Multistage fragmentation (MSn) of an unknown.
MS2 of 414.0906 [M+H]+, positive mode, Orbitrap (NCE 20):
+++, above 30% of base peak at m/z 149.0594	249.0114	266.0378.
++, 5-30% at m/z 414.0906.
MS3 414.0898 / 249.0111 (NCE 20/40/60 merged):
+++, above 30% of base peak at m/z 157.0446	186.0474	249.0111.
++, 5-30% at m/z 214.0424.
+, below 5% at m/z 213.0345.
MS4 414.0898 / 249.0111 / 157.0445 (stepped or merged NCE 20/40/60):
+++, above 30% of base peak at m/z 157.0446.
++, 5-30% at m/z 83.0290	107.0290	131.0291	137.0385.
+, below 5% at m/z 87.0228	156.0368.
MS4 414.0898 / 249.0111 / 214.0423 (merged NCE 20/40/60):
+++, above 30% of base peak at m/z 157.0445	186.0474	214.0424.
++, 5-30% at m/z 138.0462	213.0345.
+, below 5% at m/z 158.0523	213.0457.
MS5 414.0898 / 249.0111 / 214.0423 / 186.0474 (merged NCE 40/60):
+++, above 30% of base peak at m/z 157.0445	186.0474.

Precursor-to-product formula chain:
C22H18ClFNO4+, minus C9H11NO2 gives C13H7ClFO2+, minus C2HClO2 gives C11H6F+
C22H18ClFNO4+, minus C9H11NO2 gives C13H7ClFO2+, minus Cl gives C13H7FO2+, minus CO gives C12H7FO+
{"formula": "C22H17ClFNO4", "smiles": "CC(NC(=O)c1cc(Cl)ccc1Oc1ccc(F)cc1)c1ccc(C(=O)O)cc1"}
